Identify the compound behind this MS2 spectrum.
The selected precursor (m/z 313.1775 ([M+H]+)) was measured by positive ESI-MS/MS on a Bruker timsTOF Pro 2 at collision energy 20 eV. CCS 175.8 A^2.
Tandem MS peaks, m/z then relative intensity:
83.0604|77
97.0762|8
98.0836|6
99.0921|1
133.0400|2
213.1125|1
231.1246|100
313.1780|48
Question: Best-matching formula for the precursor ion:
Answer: C16H21N6O+
Question: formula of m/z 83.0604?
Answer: C4H7N2+
Question: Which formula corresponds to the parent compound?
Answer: C16H20N6O
Question: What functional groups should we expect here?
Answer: amide, tertiary amine, nitrile, piperazine, imidazole
Question: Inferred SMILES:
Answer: CN1CCN(C(=O)c2cc(C#N)cn2C)CC1c1nccn1C
